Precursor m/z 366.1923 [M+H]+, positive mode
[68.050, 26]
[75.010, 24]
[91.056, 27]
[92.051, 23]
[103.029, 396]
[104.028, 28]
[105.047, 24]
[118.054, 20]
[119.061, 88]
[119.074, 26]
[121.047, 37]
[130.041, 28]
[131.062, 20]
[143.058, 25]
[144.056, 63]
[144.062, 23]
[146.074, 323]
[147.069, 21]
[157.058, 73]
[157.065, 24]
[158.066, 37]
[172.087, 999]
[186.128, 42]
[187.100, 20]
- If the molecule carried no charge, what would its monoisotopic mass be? 365.1852
- Formula: C20H23N5O2
- Ring/double-bond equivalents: 12
- Best-matching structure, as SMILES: COc1ccccc1NC(=O)C(C)N1CCN(c2cc(C#N)ccn2)CC1
- Instrument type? Bruker timsTOF Pro 2
- CE: 60 eV
- Collision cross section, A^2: 200.2
